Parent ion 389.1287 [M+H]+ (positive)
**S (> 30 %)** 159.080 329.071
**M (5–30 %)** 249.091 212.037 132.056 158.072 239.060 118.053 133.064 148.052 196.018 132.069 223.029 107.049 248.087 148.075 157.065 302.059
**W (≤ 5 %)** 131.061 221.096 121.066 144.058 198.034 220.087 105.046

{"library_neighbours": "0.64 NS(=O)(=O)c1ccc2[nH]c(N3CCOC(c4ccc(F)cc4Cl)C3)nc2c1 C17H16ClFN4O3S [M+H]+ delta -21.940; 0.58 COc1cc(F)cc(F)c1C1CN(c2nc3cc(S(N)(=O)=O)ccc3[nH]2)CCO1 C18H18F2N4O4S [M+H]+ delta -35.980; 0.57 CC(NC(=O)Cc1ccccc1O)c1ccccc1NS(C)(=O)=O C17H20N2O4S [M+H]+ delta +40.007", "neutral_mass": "388.1205", "formula": "C18H20N4O4S", "fragments": "329.071 C15H13N4O3S+, 159.080 C11H11O+, 158.072 C9H8N3+, 148.075 C9H10NO+, 133.064 C9H9O+, 132.056 C7H6N3+, 118.053 C7H6N2+, 107.049 C7H7O+", "groups": "methoxy; sulfonamide; benzene ring; morpholine; imidazole", "smiles": "COc1ccc(C2CN(c3nc4cc(S(N)(=O)=O)ccc4[nH]3)CCO2)cc1", "instrument": "Bruker timsTOF Pro 2", "collision_energy": "60 eV"}
